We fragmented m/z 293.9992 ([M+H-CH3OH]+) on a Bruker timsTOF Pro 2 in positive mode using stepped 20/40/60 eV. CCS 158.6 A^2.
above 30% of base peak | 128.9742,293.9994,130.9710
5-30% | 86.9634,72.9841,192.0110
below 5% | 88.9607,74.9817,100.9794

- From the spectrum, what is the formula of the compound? C14H12ClNO4S
- Assign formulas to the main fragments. 192.0110 C9H6NO2S+, 128.9742 C5H2ClO2+, 100.9794 C4H2ClO+, 72.9841 C3H2Cl+
- Equivalents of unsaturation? 9
- Which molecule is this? methyl 2-(2-chlorofuran-3-amido)-4H,5H,6H-cyclopenta[b]thiophene-3-carboxylate
- Give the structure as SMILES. COC(=O)c1c(NC(=O)c2ccoc2Cl)sc2c1CCC2
